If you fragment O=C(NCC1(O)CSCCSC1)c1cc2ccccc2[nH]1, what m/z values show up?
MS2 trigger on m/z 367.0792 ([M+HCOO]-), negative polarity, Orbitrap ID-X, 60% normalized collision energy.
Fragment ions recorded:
mass/charge  height
243.059  15
227.082  19
215.082  47
213.066  15
209.071  38
198.043  20
197.071  100
185.071  31
173.071  13
159.056  21
116.050  78
100.022  8
98.024  7
73.011  11
58.996  52
41.998  14
